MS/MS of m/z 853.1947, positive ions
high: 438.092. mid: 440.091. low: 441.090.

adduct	[2M+Na]+
formula	C20H21N3O3S2
smiles	CC1(NC(=O)c2cn(Cc3ccccc3)nc2-c2cccs2)CCS(=O)(=O)C1
name	1-benzyl-N-(3-methyl-1,1-dioxo-1lambda6-thiolan-3-yl)-3-(thiophen-2-yl)-1H-pyrazole-4-carboxamide
instrument	Bruker timsTOF Pro 2
collision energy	60 eV
ccs	270.8
